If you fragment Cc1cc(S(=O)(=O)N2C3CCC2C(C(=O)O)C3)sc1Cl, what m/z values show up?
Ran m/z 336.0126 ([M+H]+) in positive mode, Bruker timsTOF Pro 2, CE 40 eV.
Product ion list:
81.0703:4[C6H9+] 87.0001:26 94.0658:4[C6H8N+] 95.0728:6[C6H9N+] 118.9724:66[C4H4ClS+] 123.0690:15[C7H9NO+] 124.0758:9[C7H10NO+] 130.9725:50[C5H4ClS+] 146.9674:97 163.0467:3 175.0457:5 178.9392:7[C5H4ClOS2+] 194.9342:100[C5H4ClO2S2+] 210.0149:9 238.0452:5 261.9767:4[C9H9ClNO2S2+]
Ion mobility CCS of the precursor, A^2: 165.0
